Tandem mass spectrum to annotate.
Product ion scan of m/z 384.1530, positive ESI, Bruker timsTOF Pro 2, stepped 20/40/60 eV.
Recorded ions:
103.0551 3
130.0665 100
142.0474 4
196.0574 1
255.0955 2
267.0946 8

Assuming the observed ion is [M+H]+, M is 384.1530 - 1.0073 = 383.1457 Da.
formula_candidates=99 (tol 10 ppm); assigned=C21H19F2N3O2; error=+3.1 ppm; rdbe=13
Product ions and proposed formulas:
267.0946 C13H13F2N2O2+, loss of C8H7N
142.0474 C7H6F2N+, loss of C14H14N2O2
Observed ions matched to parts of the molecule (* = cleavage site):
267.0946 *CN(C)C(=O)C1CC(=O)N(c2c(F)cccc2F)C1
142.0474 *CN(*)c1c(F)cccc1F
Confirmed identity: 1-(2,6-difluorophenyl)-N-[(1H-indol-2-yl)methyl]-N-methyl-5-oxopyrrolidine-3-carboxamide, C21H19F2N3O2, CN(Cc1cc2ccccc2[nH]1)C(=O)C1CC(=O)N(c2c(F)cccc2F)C1
The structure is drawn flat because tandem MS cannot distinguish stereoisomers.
